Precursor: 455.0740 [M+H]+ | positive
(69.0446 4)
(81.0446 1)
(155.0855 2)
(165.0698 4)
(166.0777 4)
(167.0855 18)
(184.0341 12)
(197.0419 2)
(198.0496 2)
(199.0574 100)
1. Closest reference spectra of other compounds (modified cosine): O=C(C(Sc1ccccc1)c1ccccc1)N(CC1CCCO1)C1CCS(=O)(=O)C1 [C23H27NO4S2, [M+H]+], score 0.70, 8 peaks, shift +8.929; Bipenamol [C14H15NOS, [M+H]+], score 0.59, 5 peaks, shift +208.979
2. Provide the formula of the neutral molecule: C24H20Cl2N2OS
3. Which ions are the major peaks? 199.0574 C13H11S+; 184.0341 C12H8S+; 69.0446 C3H5N2+
4. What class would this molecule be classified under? Organosulfur compounds > Thioethers > Aryl thioethers
5. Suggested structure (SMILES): Clc1ccc(C(Cn2ccnc2)OCc2ccc(Sc3ccccc3)cc2)c(Cl)c1
6. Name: Fenticonazole
7. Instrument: Orbitrap ID-X
8. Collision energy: NCE 60
